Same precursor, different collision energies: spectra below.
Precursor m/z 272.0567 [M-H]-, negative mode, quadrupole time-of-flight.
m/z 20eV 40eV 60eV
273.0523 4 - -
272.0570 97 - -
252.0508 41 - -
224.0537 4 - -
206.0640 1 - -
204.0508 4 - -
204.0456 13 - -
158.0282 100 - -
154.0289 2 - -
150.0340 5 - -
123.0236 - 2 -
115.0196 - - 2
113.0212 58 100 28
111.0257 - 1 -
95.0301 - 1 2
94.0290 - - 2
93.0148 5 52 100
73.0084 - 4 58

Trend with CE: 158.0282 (C6H8NO2S-) dominant early, 93.0148 (C6H2F-) dominant late.
FORMULA: C12H13F2NO2S
SMILES: O=C(NCC1(O)CCSC1)c1cccc(F)c1F
